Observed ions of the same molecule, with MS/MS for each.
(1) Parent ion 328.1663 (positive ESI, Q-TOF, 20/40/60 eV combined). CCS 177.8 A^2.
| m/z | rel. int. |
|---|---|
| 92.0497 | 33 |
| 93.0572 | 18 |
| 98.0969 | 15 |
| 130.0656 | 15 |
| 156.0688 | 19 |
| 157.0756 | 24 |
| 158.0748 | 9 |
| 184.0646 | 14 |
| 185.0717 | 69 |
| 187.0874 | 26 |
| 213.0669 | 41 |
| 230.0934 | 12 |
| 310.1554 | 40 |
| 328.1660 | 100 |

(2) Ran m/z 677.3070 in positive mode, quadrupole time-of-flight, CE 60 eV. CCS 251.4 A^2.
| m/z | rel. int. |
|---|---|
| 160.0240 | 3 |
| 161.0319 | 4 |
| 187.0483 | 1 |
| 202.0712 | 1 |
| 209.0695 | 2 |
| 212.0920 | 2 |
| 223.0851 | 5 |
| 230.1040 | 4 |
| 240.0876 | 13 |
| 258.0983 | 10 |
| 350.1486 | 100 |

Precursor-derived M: 327.1590 from 328.1663 as [M+H]+; 327.1589 from 677.3070 as [2M+Na]+.
Formula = C18H21N3O3
Fragments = from the [M+H]+ precursor, 310.1554 C18H20N3O2+, 213.0669 C12H9N2O2+, 187.0874 C11H11N2O+, 185.0717 C11H9N2O+, 92.0497 C6H6N+
Name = N-[(1R,2R)-2-hydroxycyclohexyl]-3-[(pyridin-4-yl)methoxy]pyridine-2-carboxamide
Smiles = O=C(NC1CCCCC1O)c1ncccc1OCc1ccncc1
